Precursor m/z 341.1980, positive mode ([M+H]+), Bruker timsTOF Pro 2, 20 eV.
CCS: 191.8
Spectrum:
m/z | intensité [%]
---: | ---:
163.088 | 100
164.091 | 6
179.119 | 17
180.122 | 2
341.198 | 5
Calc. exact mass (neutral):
340.1899
Which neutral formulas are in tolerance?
C19H24N4O2 (+2.3 ppm), C9H25FN10OS (-3.0 ppm), C15H32O6S (-3.6 ppm), C15H30ClFN2O3 (-6.4 ppm), C9H28N10S2 (-9.6 ppm); 37 CHNOPSFCl formulas within 10 ppm
Anyone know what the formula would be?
C19H24N4O2
Peak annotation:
179.119 C10H15N2O+; 163.088 C9H11N2O+
Annotation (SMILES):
Cc1cc(C)c(NC(=O)N2CCN(c3ccccc3O)CC2)c(C)n1
